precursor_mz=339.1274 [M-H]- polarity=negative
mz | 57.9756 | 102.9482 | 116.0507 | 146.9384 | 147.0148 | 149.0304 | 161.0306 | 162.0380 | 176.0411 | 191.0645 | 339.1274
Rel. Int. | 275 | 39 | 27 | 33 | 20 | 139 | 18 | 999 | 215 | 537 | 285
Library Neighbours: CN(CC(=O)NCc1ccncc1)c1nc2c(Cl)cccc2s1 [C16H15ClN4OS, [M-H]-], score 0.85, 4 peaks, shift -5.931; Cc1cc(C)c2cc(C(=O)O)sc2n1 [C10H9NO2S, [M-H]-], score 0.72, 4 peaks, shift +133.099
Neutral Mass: 340.1358
Candidate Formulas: C11H17FN10S (+1.3 ppm), C10H24N6O3S2 (-1.3 ppm), C18H20N4OS (-3.3 ppm), C18H17FN4O2 (+3.3 ppm); 31 CHNOPSFCl formulas within 5 ppm
Formula: C18H20N4OS
Smiles: Cc1ccc(C)c2sc(N(C)CC(=O)NCc3cccnc3)nc12
Instrument: Orbitrap ID-X, MSn scans merged into one pseudo-MS2
Collision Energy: merged NCE 20/30/40/60
